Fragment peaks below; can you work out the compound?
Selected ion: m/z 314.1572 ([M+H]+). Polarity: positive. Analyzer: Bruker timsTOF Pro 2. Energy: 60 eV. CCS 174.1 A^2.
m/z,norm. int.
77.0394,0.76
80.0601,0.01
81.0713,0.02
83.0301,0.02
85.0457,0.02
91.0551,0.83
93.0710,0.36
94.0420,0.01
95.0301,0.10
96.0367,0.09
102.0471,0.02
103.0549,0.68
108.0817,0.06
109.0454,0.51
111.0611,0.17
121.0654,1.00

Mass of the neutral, [M+H]+ basis: 314.1572 - 1.0073 = 313.1499 Da
Elemental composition C16H21F2NO3 (+3.1 ppm, RDBE 6), picked from 28 formulas within 10 ppm.
Fragment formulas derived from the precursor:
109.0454 C4H7F2O+, loss of C12H15NO2
103.0549 C5H8FO+, loss of C11H14FNO2
96.0367 C6H5F+, loss of C10H17FNO3
The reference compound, CC(C(=O)NCC1(O)CCC(F)(F)CC1)c1cccc(O)c1, has the formula C16H21F2NO3.
